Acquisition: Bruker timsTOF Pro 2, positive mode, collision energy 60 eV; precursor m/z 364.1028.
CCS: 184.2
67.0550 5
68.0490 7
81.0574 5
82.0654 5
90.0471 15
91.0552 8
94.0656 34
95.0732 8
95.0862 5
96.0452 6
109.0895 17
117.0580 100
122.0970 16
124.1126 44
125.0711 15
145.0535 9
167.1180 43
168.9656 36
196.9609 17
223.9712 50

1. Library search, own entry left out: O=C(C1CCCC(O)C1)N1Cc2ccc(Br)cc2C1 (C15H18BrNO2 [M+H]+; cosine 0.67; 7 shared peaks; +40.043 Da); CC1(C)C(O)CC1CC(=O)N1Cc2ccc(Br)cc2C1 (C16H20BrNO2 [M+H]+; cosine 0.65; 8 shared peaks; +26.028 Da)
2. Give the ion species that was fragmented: [M+H]+
3. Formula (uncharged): C17H22BrN3O
4. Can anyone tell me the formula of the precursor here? C17H23BrN3O+
5. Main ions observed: 223.9712 C9H7BrNO+, 124.1126 C8H14N+, 117.0580 C8H7N+
6. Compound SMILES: CC1CN(C2CC2)CC1NC(=O)N1Cc2ccc(Br)cc2C1
